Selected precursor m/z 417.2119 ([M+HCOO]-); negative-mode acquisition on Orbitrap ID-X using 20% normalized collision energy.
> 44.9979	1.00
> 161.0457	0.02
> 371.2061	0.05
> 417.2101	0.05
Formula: C19H32O7
Class: Prenol lipids
Np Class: Terpenoids > Apocarotenoids
Groups: ketone; alcohol; glycoside
Smiles: CC(=O)C=CC1C(C)CC(OC2OC(CO)C(O)C(O)C2O)CC1(C)C
